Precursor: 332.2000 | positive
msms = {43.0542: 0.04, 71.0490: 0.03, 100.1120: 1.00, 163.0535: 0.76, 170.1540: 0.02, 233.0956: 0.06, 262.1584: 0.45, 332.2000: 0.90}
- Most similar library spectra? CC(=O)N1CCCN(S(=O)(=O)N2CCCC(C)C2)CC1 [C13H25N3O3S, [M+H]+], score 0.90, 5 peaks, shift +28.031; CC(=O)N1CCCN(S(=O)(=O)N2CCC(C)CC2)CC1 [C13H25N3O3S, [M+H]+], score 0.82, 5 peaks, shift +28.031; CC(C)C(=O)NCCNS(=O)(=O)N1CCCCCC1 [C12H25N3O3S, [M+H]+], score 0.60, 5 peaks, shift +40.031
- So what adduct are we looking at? [M+H]+
- Molecule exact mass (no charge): 331.1930
- Formula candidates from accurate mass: C15H29N3O3S (-0.7 ppm), C18H25F4N (+1.2 ppm), C15H26F5NO (-2.2 ppm), C16H30NO4P (+4.5 ppm); 11 CHNOPSFCl formulas within 5 ppm
- what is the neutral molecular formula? C15H29N3O3S
- Fragmentation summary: 262.1584 C11H24N3O2S+; 233.0956 C9H17N2O3S+; 163.0535 C5H11N2O2S+; 100.1120 C6H14N+; 43.0542 C3H7+
- SMILES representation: C1CCN(C(=O)C(C)C)CCN1S(=O)(=O)N1CCCCC1C
- MS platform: Orbitrap ID-X
- CE: NCE 20%
